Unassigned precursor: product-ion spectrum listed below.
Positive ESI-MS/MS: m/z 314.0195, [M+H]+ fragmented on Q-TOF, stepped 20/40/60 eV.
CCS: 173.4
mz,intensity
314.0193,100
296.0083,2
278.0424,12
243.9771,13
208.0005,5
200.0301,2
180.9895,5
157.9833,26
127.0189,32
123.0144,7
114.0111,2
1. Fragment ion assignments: 278.0424 C12H12N3OS2+, 243.9771 C8H7ClN3S2+, 208.0005 C8H6N3S2+, 157.9833 C6H5ClNS+, 123.0144 C6H5NS+
2. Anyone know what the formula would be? C12H12ClN3OS2
3. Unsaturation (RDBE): 8
4. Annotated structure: CC(C)C(=O)Nc1ccc(Sc2nncs2)c(Cl)c1
